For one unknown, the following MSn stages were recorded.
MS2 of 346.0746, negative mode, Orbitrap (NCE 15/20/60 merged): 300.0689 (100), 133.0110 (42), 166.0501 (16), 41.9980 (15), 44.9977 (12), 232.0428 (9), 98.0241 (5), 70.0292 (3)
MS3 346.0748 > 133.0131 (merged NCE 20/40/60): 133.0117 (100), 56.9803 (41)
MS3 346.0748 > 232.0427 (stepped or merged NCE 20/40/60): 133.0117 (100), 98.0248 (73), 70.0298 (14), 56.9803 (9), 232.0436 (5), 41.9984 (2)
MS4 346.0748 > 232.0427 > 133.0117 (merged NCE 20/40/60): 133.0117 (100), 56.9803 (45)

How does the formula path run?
C17H16NO5S- -(C5H6O3)-> C12H10NO2S- -(C4H5NO2)-> C8H5S-
Question: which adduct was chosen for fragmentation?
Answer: [M+HCOO]-
Question: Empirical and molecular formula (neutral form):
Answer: C16H15NO3S
Question: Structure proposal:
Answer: CC(O)(CNC(=O)c1cc2ccccc2s1)c1ccco1
